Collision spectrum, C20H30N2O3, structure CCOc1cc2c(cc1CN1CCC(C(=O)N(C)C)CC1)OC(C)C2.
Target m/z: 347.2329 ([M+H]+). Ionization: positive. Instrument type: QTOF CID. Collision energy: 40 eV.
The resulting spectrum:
Tall [> 30 %]:
147.0809,163.0759,163.1123,191.1071
Medium [5–30 %]:
91.0546,119.0496,119.0862,121.0652,135.0809,145.1017,149.0602,149.0955
